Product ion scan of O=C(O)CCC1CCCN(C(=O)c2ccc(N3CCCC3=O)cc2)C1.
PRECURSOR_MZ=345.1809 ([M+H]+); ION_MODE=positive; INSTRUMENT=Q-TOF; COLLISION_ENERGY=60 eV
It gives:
Tall [over 30%]: 188.0715; 160.0770 | Medium [5 to 30%]: 120.0455; 132.0453; 117.0579; 104.0505; 115.0552; 132.0822; 105.0574; 131.0737 | Short [up to 5%]: 92.0504; 91.0547; 130.0658; 118.0655; 117.0708; 105.0703
